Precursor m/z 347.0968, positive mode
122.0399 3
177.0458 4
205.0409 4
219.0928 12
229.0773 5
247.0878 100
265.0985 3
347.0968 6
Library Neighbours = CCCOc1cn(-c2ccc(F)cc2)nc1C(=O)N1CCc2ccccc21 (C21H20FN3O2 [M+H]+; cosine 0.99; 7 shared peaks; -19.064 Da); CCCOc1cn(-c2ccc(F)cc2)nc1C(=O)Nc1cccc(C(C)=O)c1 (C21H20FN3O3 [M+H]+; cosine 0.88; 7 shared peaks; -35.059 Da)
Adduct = [M+H]+
Formula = C16H15FN4O2S
Fragments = 247.0878 C13H12FN2O2+; 229.0773 C13H10FN2O+; 219.0928 C12H12FN2O+
Smiles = CCCOc1cn(-c2ccc(F)cc2)nc1C(=O)Nc1nccs1
Instrument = Orbitrap ID-X
Collision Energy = NCE 30%
